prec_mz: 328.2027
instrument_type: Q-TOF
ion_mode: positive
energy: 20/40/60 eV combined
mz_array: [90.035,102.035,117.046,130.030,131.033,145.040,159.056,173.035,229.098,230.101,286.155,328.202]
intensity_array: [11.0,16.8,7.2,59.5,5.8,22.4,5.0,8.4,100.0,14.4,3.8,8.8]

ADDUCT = [M+H]+
NEUTRAL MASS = 327.1947
PRECURSOR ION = C19H26N3O2+
FORMULA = C19H25N3O2
RDBE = 9
GROUPS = amide, benzene ring
SMILES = CC(C)Cn1nc(C(=O)N(C(C)C)C2CC2)c2ccccc2c1=O
